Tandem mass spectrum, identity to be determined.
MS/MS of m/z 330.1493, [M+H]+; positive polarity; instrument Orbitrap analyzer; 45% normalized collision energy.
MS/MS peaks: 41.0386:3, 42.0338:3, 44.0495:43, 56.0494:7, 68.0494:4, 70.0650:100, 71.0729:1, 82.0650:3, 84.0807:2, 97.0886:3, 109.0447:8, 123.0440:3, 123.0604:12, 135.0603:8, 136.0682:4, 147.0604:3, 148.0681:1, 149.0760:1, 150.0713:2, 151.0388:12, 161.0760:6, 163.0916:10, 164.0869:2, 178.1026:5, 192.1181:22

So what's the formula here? C19H20FNO3
Likely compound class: Organoheterocyclic compounds > Piperidines > Phenylpiperidines
What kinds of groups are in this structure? secondary amine; benzene ring; piperidine; aryl fluoride
Which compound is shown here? paroxetine
Give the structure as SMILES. Fc1ccc(C2CCNCC2COc2ccc3c(c2)OCO3)cc1
